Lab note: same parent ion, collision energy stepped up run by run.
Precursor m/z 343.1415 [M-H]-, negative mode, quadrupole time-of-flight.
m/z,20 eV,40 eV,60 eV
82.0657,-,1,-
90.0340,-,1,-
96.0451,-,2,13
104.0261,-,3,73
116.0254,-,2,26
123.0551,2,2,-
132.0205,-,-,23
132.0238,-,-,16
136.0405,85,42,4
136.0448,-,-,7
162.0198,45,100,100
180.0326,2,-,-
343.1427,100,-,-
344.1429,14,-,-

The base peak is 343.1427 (C17H19N4O4-) when the collision energy is low and 162.0198 (C8H4NO3-) when it is high.
{"fragments": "162.0198 C8H4NO3-; 136.0405 C7H6NO2-; 96.0451 C5H6NO-", "formula": "C17H20N4O4", "smiles": "Cn1cc(C2(C)CN(C(=O)Cc3cccc([N+](=O)[O-])c3)CCO2)cn1"}
